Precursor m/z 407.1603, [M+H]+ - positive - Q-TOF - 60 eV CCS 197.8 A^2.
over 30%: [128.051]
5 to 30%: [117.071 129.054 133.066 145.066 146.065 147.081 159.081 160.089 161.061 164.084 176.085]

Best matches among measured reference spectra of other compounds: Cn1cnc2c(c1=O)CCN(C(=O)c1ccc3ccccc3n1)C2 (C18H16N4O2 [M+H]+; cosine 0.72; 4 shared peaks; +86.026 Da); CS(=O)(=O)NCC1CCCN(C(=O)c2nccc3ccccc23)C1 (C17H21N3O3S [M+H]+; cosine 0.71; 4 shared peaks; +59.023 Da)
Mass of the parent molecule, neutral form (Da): 406.1529
Candidate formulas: C19H18F4N6 (+0.3 ppm), C23H22N2O5 (+0.4 ppm), C12H26F3N6O2PS (+0.6 ppm), C19H26F3O4P (+2.3 ppm), C23H31ClS2 (-6.3 ppm); 159 CHNOPSFCl formulas within 10 ppm
Q: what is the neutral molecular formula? C23H22N2O5
Fragmentation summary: 176.085 C11H12O2+, 164.084 C10H12O2+, 161.061 C10H9O2+, 160.089 C11H12O+, 159.081 C11H11O+, 145.066 C10H9O+, 128.051 C9H6N+, 117.071 C9H9+
Report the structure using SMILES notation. COc1cc2c(cc1OC)C(CC(=O)O)N(C(=O)c1ccc3ccccc3n1)CC2
Q: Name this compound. 2-[6,7-dimethoxy-2-(quinoline-2-carbonyl)-1,2,3,4-tetrahydroisoquinolin-1-yl]acetic acid
